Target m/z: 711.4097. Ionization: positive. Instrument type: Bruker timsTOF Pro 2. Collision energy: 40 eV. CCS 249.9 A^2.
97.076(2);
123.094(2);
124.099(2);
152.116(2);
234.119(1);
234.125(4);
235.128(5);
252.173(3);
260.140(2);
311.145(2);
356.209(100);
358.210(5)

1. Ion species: [2M+H]+
2. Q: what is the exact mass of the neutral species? 355.2008
3. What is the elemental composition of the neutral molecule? C19H25N5O2
4. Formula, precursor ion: C38H51N10O4+
5. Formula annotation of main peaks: 356.209 C19H26N5O2+; 234.125 C12H16N3O2+
6. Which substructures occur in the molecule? amide, lactam, pyridine, imidazole
7. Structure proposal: c1ccnc(CN(C)C(=O)C2CC(=O)N(CC)C2c2nccn2CC)c1
8. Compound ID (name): (2S,3S)-1-ethyl-2-(1-ethyl-1H-imidazol-2-yl)-N-methyl-5-oxo-N-[(pyridin-2-yl)methyl]pyrrolidine-3-carboxamide
